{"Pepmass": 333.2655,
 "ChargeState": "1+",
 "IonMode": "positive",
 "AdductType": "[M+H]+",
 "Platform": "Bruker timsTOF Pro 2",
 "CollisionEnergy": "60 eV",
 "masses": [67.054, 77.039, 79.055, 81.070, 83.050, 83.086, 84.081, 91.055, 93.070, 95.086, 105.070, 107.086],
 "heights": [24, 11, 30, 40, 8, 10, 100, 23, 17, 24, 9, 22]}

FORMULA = C19H32N4O
GROUPS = amide; piperidine
SMILES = CC(C)(C)C1CCC(CC(=O)N2CCC(n3cncn3)CC2)CC1
